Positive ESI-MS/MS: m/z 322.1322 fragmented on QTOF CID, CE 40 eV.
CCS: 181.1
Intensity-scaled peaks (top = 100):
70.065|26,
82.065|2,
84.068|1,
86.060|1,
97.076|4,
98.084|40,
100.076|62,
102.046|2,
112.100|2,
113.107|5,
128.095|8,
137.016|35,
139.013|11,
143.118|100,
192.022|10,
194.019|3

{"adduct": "[M+H]+", "neutral_mass": "321.1244", "precursor_ion": "C16H21ClN3O2+", "fragments": "192.022 C10H7ClNO+, 143.118 C7H15N2O+, 100.076 C5H10NO+, 98.084 C5H10N2+, 70.065 C4H8N+", "formula": "C16H20ClN3O2", "rdbe": "8", "groups": "alcohol, tertiary amine, benzene ring, piperazine, aryl chloride", "smiles": "OCCN1CCN(Cc2ncc(-c3cccc(Cl)c3)o2)CC1"}
